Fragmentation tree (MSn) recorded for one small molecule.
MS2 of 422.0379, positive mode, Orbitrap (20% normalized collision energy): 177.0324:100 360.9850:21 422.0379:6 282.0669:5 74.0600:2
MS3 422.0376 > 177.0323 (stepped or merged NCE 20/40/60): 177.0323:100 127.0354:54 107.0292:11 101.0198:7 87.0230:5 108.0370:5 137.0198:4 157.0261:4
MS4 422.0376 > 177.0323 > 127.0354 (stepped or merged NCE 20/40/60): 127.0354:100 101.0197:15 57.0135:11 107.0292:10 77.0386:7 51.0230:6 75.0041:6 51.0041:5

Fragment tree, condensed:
C17H17BrF4NO2+ -(C9H12BrNO2)-> C8H5F4+ -(CF2)-> C7H5F2+
Question: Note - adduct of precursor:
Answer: [M+H]+
Question: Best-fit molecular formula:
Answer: C17H16BrF4NO2
Question: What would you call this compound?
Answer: USP25/28 inhibitor AZ1
Question: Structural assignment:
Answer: OCCNCc1cc(Br)ccc1OCc1ccc(F)c(C(F)(F)F)c1
